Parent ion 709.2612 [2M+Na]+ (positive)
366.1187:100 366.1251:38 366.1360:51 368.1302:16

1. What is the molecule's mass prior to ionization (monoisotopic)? 343.1354
2. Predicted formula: C18H21N3O2S
3. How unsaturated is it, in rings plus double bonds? 10
4. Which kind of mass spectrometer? Bruker timsTOF Pro 2
5. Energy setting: 40 eV
6. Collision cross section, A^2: 248.3
